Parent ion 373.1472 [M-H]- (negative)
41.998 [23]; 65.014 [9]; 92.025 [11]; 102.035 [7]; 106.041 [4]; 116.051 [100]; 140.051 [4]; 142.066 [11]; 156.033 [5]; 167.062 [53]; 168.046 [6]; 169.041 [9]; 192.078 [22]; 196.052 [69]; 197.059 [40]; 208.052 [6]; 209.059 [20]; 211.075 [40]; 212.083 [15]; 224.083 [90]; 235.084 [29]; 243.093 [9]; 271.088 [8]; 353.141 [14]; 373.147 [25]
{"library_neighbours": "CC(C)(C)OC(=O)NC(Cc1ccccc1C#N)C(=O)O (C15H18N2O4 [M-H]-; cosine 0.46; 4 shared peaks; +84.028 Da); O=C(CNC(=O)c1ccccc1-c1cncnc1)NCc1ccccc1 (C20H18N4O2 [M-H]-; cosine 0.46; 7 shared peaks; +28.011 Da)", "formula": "C22H19FN4O", "fragments": "224.083 C13H10N3O-, 196.052 C11H6N3O-, 116.051 C8H6N-", "smiles": "Cn1ccnc1C(NC(=O)C1CC1c1ccc(C#N)cc1)c1ccccc1F", "instrument": "Orbitrap ID-X, MSn scans merged into one pseudo-MS2", "collision_energy": "merged NCE 20/30/40/60"}
